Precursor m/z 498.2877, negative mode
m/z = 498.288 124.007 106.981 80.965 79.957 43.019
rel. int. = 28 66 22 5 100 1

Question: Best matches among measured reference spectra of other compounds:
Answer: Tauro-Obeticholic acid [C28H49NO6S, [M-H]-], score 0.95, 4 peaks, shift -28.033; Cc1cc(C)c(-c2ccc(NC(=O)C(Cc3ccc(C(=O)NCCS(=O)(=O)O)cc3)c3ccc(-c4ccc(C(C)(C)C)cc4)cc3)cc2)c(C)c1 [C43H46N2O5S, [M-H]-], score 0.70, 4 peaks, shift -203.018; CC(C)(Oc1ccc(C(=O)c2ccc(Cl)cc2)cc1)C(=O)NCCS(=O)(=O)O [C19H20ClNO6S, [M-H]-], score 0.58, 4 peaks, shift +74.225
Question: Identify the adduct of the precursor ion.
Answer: [M-H]-
Question: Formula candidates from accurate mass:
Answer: C26H42FNO7 (+0.9 ppm), C29H42ClN3O2 (-3.2 ppm), C26H45NO6S (-3.6 ppm), C22H41F4N5OS (-3.6 ppm), C22H42ClN9S (-4.5 ppm); 51 CHNOPSFCl formulas within 5 ppm
Question: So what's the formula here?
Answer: C26H45NO6S
Question: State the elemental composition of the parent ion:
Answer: C26H44NO6S-
Question: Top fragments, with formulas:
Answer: 124.007 C2H6NO3S-, 106.981 C2H3O3S-, 79.957 O3S-
Question: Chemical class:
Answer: Bile acids, alcohols and derivatives
Question: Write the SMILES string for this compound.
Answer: CC(CCC(=O)NCCS(=O)(=O)O)C1CCC2C3CCC4CC(O)CCC4(C)C3CC(O)C12C
Question: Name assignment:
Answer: Taurodeoxycholic acid
Question: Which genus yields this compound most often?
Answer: Homo
Question: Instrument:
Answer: Orbitrap ID-X, MSn scans merged into one pseudo-MS2
Question: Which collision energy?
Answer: stepped or merged NCE 20/40/60/75
